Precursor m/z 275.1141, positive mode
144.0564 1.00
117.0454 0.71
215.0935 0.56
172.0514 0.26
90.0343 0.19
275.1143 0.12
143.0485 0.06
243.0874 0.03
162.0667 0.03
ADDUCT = [M+H]+
CANDIDATE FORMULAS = C13H14N4O3 (+0.9 ppm), C10H18ClF3N2O (+3.1 ppm), C8H14F4N4O2 (+5.6 ppm), C12H19ClN2O3 (-5.8 ppm), C11H13F3N4O (+9.8 ppm); 27 CHNOPSFCl formulas within 10 ppm
FORMULA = C13H14N4O3
SMILES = COC(=O)CN(C)C(=O)c1cccc(-n2cccn2)n1
NAME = methyl 2-{N-methyl-1-[6-(1H-pyrazol-1-yl)pyridin-2-yl]formamido}acetate
INSTRUMENT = Bruker timsTOF Pro 2
COLLISION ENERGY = 20/40/60 eV combined
CCS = 156.9
